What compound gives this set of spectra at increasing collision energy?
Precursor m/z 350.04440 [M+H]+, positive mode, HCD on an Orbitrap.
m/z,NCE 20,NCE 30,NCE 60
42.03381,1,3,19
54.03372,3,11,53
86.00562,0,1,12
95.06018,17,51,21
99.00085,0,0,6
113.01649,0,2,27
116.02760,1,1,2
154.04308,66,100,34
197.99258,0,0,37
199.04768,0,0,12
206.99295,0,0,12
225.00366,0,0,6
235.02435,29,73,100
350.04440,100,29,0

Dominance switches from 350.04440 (C12H12ClF3N5S+) to 235.02435 (C9H7ClF3N2+) across the collision energy range.
Give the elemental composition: C12H11ClF3N5S. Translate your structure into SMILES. Cc1nnc(N2CC(Nc3ncc(C(F)(F)F)cc3Cl)C2)s1.
